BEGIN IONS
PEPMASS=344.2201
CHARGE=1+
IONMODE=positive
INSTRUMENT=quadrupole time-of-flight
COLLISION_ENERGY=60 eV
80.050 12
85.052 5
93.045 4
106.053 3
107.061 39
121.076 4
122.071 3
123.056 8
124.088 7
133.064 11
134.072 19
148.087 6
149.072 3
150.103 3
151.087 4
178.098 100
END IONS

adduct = [M+H]+
fragments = 178.098 C9H12N3O+, 134.072 C7H8N3+, 107.061 C6H7N2+
formula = C17H25N7O
smiles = CCc1nc2n(n1)CC(NCc1cnc(N3CCOCC3)nc1)CC2
name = 2-ethyl-N-{[2-(morpholin-4-yl)pyrimidin-5-yl]methyl}-5H,6H,7H,8H-[1,2,4]triazolo[1,5-a]pyridin-6-amine
